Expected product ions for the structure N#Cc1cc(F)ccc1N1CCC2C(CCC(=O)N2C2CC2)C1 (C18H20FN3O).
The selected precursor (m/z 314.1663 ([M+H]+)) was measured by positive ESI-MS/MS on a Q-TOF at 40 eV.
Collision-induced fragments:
81.0697 22 C6H9+
120.0249 30 C7H3FN+
147.0358 999 C8H4FN2+
148.0557 23 C9H7FN+
149.0509 58 C8H6FN2+
160.0437 27 C9H5FN2+
175.0672 372 C10H8FN2+
199.0708 24
200.0750 58 C12H9FN2+
201.0823 73 C12H10FN2+
213.0830 51 C13H10FN2+
215.0984 210 C13H12FN2+
